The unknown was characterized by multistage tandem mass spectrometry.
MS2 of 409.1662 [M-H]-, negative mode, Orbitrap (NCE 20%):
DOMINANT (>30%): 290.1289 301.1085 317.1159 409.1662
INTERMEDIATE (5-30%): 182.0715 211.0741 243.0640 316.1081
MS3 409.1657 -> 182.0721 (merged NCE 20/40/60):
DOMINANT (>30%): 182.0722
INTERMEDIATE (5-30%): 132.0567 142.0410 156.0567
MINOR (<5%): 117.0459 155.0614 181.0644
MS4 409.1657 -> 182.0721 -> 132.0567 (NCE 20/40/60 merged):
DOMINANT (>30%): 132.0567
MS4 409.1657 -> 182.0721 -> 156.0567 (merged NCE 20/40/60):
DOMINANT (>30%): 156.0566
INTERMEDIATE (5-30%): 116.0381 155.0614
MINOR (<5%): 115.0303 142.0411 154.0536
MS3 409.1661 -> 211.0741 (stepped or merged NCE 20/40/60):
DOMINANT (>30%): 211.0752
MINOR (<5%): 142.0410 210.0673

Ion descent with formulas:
C25H21N4O2- -(C14H13NO2)-> C11H8N3- -(C4H2)-> C7H6N3-
C25H21N4O2- -(C14H13NO2)-> C11H8N3- -(C2H2)-> C9H6N3-
C25H21N4O2- -(C13H12NO)-> C12H9N3O-
formula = C25H22N4O2
smiles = COc1ccccc1C1C(C(=O)Nc2ccccc2)=C(C)Nc2nc3ccccc3n21
